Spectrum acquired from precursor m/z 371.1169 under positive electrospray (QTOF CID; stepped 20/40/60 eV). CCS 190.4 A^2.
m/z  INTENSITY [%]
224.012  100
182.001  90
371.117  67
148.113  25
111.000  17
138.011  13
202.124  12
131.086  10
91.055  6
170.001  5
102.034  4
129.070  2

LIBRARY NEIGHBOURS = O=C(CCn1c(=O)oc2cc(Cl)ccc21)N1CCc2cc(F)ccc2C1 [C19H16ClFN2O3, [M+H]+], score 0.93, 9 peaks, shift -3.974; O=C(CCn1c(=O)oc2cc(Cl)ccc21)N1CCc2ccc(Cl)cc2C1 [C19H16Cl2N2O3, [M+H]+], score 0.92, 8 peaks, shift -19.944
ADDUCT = [M+H]+
NEUTRAL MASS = 370.1084
FORMULA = C20H19ClN2O3
FRAGMENTS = 224.012 C10H7ClNO3+; 202.124 C13H16NO+; 182.001 C8H5ClNO2+; 148.113 C10H14N+; 138.011 C7H5ClN+
DIAGNOSTIC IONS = 91.055 = benzyl/tropylium
SMILES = CC1Cc2ccccc2CN1C(=O)CCn1c(=O)oc2cc(Cl)ccc21
